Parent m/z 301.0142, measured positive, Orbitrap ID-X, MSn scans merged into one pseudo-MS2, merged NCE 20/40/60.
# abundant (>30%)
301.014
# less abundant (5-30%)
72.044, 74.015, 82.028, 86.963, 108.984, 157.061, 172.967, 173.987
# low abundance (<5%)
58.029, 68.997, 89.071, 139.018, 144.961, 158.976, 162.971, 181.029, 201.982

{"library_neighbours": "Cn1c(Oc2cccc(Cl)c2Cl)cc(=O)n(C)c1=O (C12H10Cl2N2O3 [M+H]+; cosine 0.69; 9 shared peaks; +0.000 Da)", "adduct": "[M+H]+", "formula": "C12H10Cl2N2O3", "groups": "benzene ring; pyrimidine; aryl chloride", "smiles": "Cn1c(Oc2ccc(Cl)c(Cl)c2)cc(=O)n(C)c1=O"}
